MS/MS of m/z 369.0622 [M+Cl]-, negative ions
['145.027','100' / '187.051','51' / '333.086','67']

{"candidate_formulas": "C17H13F3N2O2 (-0.3 ppm), C12H19FN4O2S2 (-1.6 ppm), C11H23FO6S2 (+2.4 ppm), C12H16F6N2S (-3.1 ppm); 46 CHNOPSFCl formulas within 5 ppm", "formula": "C17H13F3N2O2", "precursor_ion": "C17H13ClF3N2O2-", "neutral_losses": "ClH (hydrogen chloride) to 333.086", "rdbe": "11", "smiles": "CN1C(=O)Cc2cc(NC(=O)c3ccccc3C(F)(F)F)ccc21", "instrument": "Orbitrap ID-X, MSn scans merged into one pseudo-MS2", "collision_energy": "NCE 15/20/40/60 merged"}
